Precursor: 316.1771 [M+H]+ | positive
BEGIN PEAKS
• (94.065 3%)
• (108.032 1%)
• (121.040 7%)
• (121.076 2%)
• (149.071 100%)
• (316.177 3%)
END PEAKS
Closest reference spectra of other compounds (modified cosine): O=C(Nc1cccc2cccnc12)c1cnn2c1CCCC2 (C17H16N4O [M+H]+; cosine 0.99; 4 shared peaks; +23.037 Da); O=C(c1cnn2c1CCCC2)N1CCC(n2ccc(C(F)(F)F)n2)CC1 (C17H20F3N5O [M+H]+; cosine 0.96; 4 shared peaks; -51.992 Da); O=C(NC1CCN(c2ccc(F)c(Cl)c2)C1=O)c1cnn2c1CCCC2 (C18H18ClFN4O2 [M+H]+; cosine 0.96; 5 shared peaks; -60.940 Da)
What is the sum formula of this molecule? C16H21N5O2
Give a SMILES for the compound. N1(C(=O)c2cnn3c2CCCC3)CCC(c2nc(C)no2)CC1
Can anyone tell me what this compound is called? 4-(3-methyl-1,2,4-oxadiazol-5-yl)-1-{4H,5H,6H,7H-pyrazolo[1,5-a]pyridine-3-carbonyl}piperidine
Instrument: Bruker timsTOF Pro 2
Collision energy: stepped 20/40/60 eV
CCS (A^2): 178.3
